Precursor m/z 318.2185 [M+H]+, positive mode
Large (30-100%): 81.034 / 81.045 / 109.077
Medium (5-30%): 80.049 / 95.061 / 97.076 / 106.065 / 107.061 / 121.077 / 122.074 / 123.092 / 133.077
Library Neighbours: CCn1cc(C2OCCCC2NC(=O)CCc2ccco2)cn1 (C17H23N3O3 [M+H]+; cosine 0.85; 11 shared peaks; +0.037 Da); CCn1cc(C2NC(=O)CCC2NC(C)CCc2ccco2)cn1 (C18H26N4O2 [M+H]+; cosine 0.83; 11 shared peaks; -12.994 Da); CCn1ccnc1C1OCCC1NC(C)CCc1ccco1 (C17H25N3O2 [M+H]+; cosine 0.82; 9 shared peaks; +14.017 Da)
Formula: C18H27N3O2
Fragments: 123.092 C7H11N2+, 109.077 C6H9N2+, 95.061 C5H7N2+, 81.045 C4H5N2+, 81.034 C5H5O+
Smiles: O1CCCC(NC(C)CCc2ccco2)C1c1cnn(CC)c1
Instrument: Bruker timsTOF Pro 2
Collision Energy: 60 eV
Ccs: 174.6
